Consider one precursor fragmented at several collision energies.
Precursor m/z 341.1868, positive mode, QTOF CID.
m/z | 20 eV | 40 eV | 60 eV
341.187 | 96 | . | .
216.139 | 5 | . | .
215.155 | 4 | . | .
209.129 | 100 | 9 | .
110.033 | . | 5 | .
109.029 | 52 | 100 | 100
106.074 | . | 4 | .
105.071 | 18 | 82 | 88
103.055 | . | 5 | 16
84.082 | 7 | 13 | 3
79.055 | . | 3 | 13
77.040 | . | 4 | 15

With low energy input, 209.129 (C11H17N2O2+) is the prominent product ion; with high energy input, 109.029 (C6H5O2+) is.
adduct	[M+H]+
fragments	209.129 C11H17N2O2+; 109.029 C6H5O2+; 105.071 C8H9+; 103.055 C8H7+; 84.082 C5H10N+; 79.055 C6H7+; 77.040 C6H5+
formula	C20H24N2O3
smiles	Cc1occc1C(=O)NC1CCN(C(=O)C(C)c2ccccc2)CC1
